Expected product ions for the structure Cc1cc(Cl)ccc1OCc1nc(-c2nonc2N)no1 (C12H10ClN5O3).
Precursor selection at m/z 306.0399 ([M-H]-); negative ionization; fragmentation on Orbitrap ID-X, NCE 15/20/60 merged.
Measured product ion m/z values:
41.9980(5%) 107.0118(12%) 108.0196(6%) 109.0149(24%) 123.0067(15%) 141.0104(100%) 165.0282(38%) 306.0388(9%)
